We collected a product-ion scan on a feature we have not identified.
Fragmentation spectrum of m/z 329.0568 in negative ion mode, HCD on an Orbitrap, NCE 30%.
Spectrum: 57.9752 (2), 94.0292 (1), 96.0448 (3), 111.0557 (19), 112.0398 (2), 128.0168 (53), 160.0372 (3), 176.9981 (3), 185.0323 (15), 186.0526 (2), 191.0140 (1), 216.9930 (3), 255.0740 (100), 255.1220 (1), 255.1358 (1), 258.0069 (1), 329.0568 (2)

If [M-H]- is correct, the neutral compound is 329.0568 + 1.0073 = 330.0641 Da.
50 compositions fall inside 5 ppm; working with C14H13F3N2O2S (-2.7 ppm; RDBE 8).
Working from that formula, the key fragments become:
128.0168 C5H6NOS-, loss of C9H6F3NO
96.0448 C5H6NO-, loss of C9H6F3NOS
Candidate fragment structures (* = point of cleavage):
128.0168 *Sc1nc(C)c(C)o1
96.0448 *c1nc(C)c(C)o1
The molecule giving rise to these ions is c1cc(NC(=O)CSc2nc(C)c(C)o2)cc(C(F)(F)F)c1 (C14H13F3N2O2S).
